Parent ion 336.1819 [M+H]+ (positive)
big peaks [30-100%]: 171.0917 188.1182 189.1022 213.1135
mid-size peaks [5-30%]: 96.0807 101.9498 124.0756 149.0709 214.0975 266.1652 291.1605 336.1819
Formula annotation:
C19H21N5O
Assign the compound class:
Organoheterocyclic compounds > Diazanaphthalenes > Benzodiazines
Which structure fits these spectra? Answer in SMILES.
Cc1cc(C)c2nc(Nc3nc(=O)c4c([nH]3)CCCC4)nc(C)c2c1
Instrument:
Orbitrap ID-X
Collision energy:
NCE 60
